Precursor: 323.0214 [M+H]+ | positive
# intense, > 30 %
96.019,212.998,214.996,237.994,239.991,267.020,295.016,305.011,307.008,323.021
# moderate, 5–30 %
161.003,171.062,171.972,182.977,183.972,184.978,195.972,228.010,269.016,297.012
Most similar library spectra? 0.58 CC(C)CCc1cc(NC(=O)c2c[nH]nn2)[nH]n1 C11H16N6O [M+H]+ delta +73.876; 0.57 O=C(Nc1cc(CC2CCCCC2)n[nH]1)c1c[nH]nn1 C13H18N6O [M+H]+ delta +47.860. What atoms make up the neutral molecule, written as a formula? C12H8Cl2N6O. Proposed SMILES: O=C(Nc1cc(-c2cc(Cl)cc(Cl)c2)[nH]n1)c1c[nH]nn1. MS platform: Bruker timsTOF Pro 2. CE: stepped 20/40/60 eV. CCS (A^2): 177.6.
